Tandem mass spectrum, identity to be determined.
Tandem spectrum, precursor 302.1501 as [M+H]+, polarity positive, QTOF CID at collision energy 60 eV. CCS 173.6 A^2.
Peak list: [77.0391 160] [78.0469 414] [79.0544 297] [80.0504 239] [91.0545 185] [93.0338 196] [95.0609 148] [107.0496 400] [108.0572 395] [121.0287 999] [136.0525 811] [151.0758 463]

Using [M+H]+, the arithmetic 302.1501 - 1.0073 gives 301.1428 Da for M.
Formula: C16H19N3O3, +0.6 ppm, RDBE 9 (one of 31 candidates at 10 ppm).
Product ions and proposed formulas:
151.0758 C9H11O2+, loss of C7H9N3O
136.0525 C6H6N3O+, loss of C10H14O2
108.0572 C5H6N3+, loss of C11H14O3
107.0496 C7H7O+, loss of C9H13N3O2
91.0545 C7H7+, loss of C9H13N3O3
80.0504 C5H6N+, loss of C11H14N2O3
77.0391 C6H5+, loss of C10H15N3O3; phenyl
Suggested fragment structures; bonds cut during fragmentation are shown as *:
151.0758 *c1cc(OC)c(OC)cc1C
Result: 5-(4,5-dimethoxy-2-methylbenzoyl)-1H,4H,5H,6H,7H-pyrazolo[4,3-c]pyridine | C16H19N3O3 | COc1cc(C)c(C(=O)N2CCc3[nH]ncc3C2)cc1OC
